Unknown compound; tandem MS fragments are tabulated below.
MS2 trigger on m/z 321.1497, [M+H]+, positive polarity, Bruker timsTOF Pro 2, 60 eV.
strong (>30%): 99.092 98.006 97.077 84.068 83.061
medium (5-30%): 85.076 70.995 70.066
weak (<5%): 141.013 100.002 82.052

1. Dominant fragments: 98.006 C4H4NS+; 97.077 C5H9N2+; 83.061 C4H7N2+
2. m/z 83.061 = C4H7N2+
3. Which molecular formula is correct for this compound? C14H20N6OS
4. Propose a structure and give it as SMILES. CN1CCN(C(=O)NCc2cscn2)CC1c1nccn1C
